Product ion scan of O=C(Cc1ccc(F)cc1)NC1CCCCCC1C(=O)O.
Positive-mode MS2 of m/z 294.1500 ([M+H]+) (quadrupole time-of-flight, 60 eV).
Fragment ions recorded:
ProductMz: 67.055,77.039,79.055,80.062,83.030,91.055,93.070,95.086,109.045
abundance: 6,10,5,3,14,7,20,57,100
annotation: C5H7+,-,-,C6H8+,-,C7H7+,-,C7H11+,C7H6F+
